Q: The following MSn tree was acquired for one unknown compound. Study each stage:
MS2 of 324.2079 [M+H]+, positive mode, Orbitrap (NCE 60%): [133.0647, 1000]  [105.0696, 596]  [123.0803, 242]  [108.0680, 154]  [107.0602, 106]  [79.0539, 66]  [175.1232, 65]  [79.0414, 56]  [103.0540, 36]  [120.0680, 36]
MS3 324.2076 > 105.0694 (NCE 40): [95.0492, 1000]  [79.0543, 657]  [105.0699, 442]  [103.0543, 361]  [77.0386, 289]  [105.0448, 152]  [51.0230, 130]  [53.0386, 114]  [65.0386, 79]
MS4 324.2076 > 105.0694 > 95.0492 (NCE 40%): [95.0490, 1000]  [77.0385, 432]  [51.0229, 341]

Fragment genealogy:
C20H26N3O+ -(C12H17N3O)-> C8H9+
Q: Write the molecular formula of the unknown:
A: C20H25N3O
Q: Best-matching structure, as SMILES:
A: C1CC(CNC(=O)c2cc(C)ccc2C)CCN1c1ccncc1
